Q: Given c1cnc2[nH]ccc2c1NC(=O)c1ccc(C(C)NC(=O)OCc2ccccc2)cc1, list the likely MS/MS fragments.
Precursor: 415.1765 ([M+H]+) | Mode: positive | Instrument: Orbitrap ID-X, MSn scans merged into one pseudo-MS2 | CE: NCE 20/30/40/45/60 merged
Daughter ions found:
strong (>30%): 91.0541 415.1763
medium (5-30%): 65.0385 119.0729 147.0553 163.0628 225.1024 354.1597
